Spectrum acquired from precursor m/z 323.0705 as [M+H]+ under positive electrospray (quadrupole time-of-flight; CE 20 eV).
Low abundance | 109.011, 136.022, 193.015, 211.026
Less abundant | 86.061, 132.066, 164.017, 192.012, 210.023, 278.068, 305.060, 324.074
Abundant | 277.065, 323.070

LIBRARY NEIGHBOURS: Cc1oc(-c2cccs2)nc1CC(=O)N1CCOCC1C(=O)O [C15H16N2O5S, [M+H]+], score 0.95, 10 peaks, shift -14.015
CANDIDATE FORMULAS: C9H13Cl2FN8 (+2.5 ppm), C14H14N2O5S (+2.7 ppm), C10H13F2N4O4P (-3.2 ppm), C7H14F3N4O5P (-6.7 ppm), C8H19ClN2O7S (+9.5 ppm); 94 CHNOPSFCl formulas within 10 ppm
FORMULA: C14H14N2O5S
NEUTRAL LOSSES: H2O (water) to 305.060; CH2O2 (formic acid (or H2O + CO)) to 277.065
SMILES: O=C(O)C1COCCN1C(=O)Cc1coc(-c2cccs2)n1
NAME: 4-{2-[2-(thiophen-2-yl)-1,3-oxazol-4-yl]acetyl}morpholine-3-carboxylic acid
